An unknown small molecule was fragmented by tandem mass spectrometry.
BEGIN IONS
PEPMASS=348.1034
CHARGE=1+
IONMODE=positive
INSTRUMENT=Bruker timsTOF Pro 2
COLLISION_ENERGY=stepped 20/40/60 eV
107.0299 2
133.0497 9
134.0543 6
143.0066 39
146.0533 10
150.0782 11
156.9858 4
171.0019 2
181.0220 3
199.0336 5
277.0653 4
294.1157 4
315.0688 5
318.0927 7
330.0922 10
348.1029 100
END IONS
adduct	[M+H]+
formula	C16H15ClFN5O
smiles	Cn1ncc2c(NC3CCOC3c3ccc(Cl)c(F)c3)ncnc21
